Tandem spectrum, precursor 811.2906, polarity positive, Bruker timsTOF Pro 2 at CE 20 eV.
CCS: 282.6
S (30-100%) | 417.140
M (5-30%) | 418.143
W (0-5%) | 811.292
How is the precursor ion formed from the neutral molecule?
[2M+Na]+
exact_mass_neutral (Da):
394.1504
Which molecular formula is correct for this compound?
C20H21F3N2O3
What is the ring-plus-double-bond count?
10
